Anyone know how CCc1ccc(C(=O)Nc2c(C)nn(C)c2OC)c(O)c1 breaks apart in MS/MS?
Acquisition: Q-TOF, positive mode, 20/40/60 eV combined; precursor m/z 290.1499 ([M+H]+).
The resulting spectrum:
**> 30 %** 142.0982 / 290.1509
**5–30 %** 127.0748 / 149.0604
**≤ 5 %** 69.0459 / 110.0717 / 111.0561
